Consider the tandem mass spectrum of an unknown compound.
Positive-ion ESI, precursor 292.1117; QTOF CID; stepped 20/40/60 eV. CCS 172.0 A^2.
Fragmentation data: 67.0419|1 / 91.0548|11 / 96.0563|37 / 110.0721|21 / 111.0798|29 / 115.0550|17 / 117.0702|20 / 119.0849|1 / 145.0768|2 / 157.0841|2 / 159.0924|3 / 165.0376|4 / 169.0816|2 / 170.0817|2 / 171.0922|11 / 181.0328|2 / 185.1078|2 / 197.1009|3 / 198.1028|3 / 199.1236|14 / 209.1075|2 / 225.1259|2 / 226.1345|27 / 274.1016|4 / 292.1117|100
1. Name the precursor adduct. [M+H]+
2. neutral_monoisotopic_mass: 291.1041
3. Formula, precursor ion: C14H18N3O2S+
4. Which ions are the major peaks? 117.0702 C9H9+, 115.0550 C9H7+, 110.0721 C5H8N3+, 96.0563 C4H6N3+, 91.0548 C7H7+
5. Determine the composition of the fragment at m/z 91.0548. C7H7+
6. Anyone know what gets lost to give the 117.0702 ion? C5H9N3O2S
7. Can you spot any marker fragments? 91.0548 = benzyl/tropylium
8. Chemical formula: C14H17N3O2S
9. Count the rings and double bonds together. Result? 8
10. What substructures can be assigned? sulfonamide, benzene ring, pyrazole
11. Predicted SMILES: CCc1cc(NS(=O)(=O)c2ccc3c(c2)CCC3)[nH]n1
12. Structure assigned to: N-(3-ethyl-1H-pyrazol-5-yl)-2,3-dihydro-1H-indene-5-sulfonamide
